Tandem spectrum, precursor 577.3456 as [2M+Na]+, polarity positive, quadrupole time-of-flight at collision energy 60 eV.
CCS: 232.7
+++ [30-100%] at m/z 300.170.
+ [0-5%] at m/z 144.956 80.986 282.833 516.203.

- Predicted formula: C15H23N3O2
